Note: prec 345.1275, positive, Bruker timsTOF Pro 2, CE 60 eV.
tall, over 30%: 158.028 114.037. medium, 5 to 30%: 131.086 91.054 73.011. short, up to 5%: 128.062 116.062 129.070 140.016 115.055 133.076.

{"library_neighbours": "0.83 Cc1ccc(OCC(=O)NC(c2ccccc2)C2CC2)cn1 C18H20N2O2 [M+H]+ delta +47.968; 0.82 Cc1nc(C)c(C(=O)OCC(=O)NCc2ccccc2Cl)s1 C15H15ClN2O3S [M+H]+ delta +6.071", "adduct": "[M+H]+", "candidate_formulas": "C18H20N2O3S (+2.2 ppm), C15H18F6O2 (-2.5 ppm), C16H25O4PS (-2.6 ppm), C14H20N2O8 (-5.1 ppm); 81 CHNOPSFCl formulas within 10 ppm", "formula": "C18H20N2O3S", "fragments": "158.028 C6H8NO2S+, 131.086 C10H11+, 128.062 C10H8+, 114.037 C5H8NS+, 91.054 C7H7+", "rdbe": "10", "smiles": "c1(C)nc(C)c(C(=O)OCC(=O)NC2CCCc3ccccc32)s1"}
